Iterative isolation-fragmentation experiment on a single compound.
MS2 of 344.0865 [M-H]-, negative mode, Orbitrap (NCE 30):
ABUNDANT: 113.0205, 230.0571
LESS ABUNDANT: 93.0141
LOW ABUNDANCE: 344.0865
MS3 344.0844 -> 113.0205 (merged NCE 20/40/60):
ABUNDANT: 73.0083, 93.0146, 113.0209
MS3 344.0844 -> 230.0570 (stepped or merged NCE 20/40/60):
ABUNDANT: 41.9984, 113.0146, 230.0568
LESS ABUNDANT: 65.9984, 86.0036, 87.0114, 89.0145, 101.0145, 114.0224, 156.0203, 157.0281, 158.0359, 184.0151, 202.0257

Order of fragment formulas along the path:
C17H12F2N3O3- -(C11H9N3O3)-> C6H3F2-
C17H12F2N3O3- -(C6H4F2)-> C11H8N3O3-
FORMULA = C17H13F2N3O3
SMILES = CCOC(=O)c1cnn2ccc(NC(=O)c3c(F)cccc3F)cc12
